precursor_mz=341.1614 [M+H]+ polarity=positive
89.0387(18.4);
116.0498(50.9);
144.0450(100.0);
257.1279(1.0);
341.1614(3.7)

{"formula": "C18H20N4O3", "fragments": "144.0450 C9H6NO+, 116.0498 C8H6N+, 89.0387 C7H5+", "groups": "amide, nitrile, benzene ring", "name": "4-cyano-2-methyl-N-[(3-methyl-1,2,4-oxadiazol-5-yl)(oxan-4-yl)methyl]benzamide", "smiles": "Cc1noc(C(NC(=O)c2ccc(C#N)cc2C)C2CCOCC2)n1", "instrument": "Bruker timsTOF Pro 2", "collision_energy": "20/40/60 eV combined", "ccs": "185.4"}
